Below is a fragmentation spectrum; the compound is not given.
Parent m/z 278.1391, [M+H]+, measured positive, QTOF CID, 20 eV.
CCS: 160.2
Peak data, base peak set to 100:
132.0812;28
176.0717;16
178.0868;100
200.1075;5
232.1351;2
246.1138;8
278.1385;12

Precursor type [M+H]+; M(neutral) = 278.1391 - 1.0073 = 277.1318 Da.
Mass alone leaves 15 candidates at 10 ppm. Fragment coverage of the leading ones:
C8H19N7O2S -1.0 ppm, 82%
C15H19NO4 +1.5 ppm, 100%
C9H20N5O3P +5.2 ppm, 82%
C8H16FN7O3 +7.1 ppm, 100%
C13H16FN5O -7.5 ppm, 100%
Parsimony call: C15H19NO4 (+1.5 ppm, RDBE 7) beats C8H16FN7O3, which covers the fragments equally but needs more heteroatom kinds.
Fragment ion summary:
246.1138 C14H16NO3+, loss of methanol (CH4O)
200.1075 C13H14NO+, loss of C2H6O3
178.0868 C10H12NO2+, loss of C5H8O2
176.0717 C10H10NO2+, loss of C5H10O2
132.0812 C9H10N+, loss of C6H10O4
For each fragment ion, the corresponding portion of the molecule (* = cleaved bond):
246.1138 *C(C)CC(=O)N1Cc2ccccc2CC1C(=O)O
200.1075 *C(C)CC(=O)N1Cc2ccccc2CC1*
178.0868 *N1Cc2ccccc2CC1C(=O)O
176.0717 *N1Cc2ccccc2CC1C(=O)O
We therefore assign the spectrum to COC(C)CC(=O)N1Cc2ccccc2CC1C(=O)O, a compound of formula C15H19NO4.
